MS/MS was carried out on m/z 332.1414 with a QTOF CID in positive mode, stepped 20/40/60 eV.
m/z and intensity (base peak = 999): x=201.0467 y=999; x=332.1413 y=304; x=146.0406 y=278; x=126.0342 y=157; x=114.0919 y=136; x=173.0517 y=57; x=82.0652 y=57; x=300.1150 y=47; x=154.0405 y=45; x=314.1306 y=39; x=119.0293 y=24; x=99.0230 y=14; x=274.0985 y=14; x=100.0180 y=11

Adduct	[M+H]+
Formula	C17H18FN3O3
Smiles	COC1CC(CO)N(C(=O)c2ccc(-c3cncnc3)cc2F)C1
